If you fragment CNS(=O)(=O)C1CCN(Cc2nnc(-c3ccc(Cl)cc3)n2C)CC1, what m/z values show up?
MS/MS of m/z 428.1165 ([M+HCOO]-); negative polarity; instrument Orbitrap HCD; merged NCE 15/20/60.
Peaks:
strong (>30%): 64.9697 [HO2S-] 93.9962 [CH4NO2S-] 382.1108 [C16H21ClN5O2S-]
medium (5-30%): 44.9977 63.9619 [O2S-]
